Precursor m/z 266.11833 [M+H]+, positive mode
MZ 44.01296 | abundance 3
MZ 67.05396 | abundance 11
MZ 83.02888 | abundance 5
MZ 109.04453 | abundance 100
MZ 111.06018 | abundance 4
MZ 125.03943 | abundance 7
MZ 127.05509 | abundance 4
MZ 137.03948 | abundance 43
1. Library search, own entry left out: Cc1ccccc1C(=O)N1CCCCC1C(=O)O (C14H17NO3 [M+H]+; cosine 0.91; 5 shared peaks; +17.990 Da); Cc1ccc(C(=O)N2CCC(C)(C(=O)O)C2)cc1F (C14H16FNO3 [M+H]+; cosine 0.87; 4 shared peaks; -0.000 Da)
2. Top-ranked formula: C14H16FNO3
3. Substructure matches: carboxylic acid; amide; benzene ring; aryl fluoride
4. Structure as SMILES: Cc1ccc(F)cc1C(=O)NC1CCC(C(=O)O)C1
5. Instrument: Orbitrap ID-X
6. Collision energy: 60% (normalized)
